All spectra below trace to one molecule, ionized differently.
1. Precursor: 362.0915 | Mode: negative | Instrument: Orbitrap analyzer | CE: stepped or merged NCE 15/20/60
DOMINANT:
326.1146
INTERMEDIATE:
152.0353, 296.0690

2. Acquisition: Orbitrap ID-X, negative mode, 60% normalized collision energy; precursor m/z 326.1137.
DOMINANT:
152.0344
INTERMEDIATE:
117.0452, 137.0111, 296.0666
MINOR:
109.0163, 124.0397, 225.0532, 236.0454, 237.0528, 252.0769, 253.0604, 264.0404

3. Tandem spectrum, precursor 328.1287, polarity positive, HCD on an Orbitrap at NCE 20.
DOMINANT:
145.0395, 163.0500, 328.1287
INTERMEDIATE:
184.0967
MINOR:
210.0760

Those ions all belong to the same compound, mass 327.1221 from 362.0915 as [M+Cl]-, 327.1210 from 326.1137 as [M-H]-, 327.1214 from 328.1287 as [M+H]+.
MolecularFormula:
C17H17N3O4
Exercise: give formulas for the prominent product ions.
from the [M-H]- precursor, 296.0666 C15H10N3O4-; 252.0769 C14H10N3O2-; 117.0452 C7H5N2-
Write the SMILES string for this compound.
COc1cc(NC(=O)c2n[nH]c3ccccc23)cc(OC)c1OC
